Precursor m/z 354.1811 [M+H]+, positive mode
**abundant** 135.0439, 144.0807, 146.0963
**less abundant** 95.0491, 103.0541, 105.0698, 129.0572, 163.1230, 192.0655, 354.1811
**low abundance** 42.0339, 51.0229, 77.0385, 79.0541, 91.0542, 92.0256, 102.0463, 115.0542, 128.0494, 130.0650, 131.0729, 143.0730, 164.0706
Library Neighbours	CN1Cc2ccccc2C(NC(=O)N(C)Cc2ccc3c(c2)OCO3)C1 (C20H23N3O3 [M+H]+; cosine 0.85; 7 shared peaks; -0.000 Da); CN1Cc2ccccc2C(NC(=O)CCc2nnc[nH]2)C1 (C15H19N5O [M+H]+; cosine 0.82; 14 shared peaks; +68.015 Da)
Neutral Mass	353.1739
Formula	C20H23N3O3
Precursor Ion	C20H24N3O3+
Fragments	146.0963 C10H12N+, 144.0807 C10H10N+, 135.0439 C8H7O2+
Smiles	c1ccc2c(c1)CN(C)CC2NC(=O)CNC(=O)c1ccccc1OC
Instrument	Orbitrap ID-X, MSn scans merged into one pseudo-MS2
Collision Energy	merged NCE 20/30/40/60
